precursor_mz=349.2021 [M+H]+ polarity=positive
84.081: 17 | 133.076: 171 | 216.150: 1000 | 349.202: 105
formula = C21H24N4O
fragments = 216.150 C13H18N3+; 133.076 C8H9N2+
name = N-benzyl-2-(1-methyl-1H-1,3-benzodiazol-2-yl)piperidine-1-carboxamide
smiles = Cn1c(C2CCCCN2C(=O)NCc2ccccc2)nc2ccccc21
instrument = Orbitrap ID-X
collision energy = 15% (normalized)
